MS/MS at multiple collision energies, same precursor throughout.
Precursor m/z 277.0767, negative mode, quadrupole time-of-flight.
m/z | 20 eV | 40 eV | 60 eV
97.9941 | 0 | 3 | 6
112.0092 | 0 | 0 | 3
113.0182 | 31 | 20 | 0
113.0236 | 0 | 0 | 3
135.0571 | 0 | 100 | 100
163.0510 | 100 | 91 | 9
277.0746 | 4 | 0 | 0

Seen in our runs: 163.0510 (C8H7N2O2-) tops the low-energy scan, 135.0571 (C7H7N2O-) tops the high-energy scan.
Question: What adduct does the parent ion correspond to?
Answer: [M-H]-
Question: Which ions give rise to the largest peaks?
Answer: 163.0510 C8H7N2O2-, 135.0571 C7H7N2O-, 113.0182 C4H5N2S-
Question: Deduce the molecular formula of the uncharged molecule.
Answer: C12H14N4O2S
Question: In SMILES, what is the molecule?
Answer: Cc1csc(NC(=O)Cc2c(C)nc(C)[nH]c2=O)n1
